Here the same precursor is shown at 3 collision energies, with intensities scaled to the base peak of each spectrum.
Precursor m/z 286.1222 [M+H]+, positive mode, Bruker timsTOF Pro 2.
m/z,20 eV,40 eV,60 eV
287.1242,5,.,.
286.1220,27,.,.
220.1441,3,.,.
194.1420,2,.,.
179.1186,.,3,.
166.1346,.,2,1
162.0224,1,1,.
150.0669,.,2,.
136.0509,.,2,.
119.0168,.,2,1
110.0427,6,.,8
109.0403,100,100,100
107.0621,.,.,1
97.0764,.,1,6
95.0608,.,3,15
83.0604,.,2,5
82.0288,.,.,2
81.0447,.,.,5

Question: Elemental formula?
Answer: C12H19N3O3S
Question: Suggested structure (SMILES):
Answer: CCCN(C(=O)c1ccnn1C)C1CCS(=O)(=O)C1
